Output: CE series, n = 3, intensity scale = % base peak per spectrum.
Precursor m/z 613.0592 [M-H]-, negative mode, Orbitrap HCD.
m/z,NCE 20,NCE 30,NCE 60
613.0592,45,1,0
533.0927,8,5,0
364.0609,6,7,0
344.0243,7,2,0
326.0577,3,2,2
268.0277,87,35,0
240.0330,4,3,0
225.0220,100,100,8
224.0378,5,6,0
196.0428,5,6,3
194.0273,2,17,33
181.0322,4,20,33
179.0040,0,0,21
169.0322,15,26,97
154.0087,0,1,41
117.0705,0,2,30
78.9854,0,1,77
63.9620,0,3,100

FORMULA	C29H24Cl2N2O7S
SMILES	N(C(=O)c1c(Cl)cc2c(c1Cl)CCN(C(=O)c1ccc3ccoc3c1)C2)C(Cc1cccc(S(C)(=O)=O)c1)C(=O)O
NAME	Lifitegrast
